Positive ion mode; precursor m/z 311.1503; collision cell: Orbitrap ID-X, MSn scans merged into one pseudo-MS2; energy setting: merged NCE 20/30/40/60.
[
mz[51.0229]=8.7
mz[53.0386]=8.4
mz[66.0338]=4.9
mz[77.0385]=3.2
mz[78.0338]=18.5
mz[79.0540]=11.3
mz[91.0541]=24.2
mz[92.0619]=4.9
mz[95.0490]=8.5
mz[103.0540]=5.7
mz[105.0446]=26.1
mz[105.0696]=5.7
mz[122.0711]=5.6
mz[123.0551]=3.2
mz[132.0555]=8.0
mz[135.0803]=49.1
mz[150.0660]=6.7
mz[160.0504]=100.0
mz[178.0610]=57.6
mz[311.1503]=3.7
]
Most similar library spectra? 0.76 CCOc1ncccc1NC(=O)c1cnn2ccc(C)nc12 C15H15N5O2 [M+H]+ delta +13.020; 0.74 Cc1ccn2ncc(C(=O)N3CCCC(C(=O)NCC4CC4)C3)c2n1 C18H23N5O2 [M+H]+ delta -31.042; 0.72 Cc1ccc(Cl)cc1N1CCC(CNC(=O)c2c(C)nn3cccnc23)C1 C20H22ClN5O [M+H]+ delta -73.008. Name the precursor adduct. [M+H]+. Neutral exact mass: 310.1430. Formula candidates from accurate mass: C17H18N4O2 (+0.2 ppm), C14H22ClF3N2 (+2.1 ppm), C16H22O6 (+4.5 ppm); 16 CHNOPSFCl formulas within 5 ppm. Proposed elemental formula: C17H18N4O2. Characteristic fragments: 91.0541 = benzyl/tropylium, 77.0385 = phenyl. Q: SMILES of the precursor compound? COc1cc(C)cc(CNC(=O)c2cnn3ccc(C)nc23)c1.
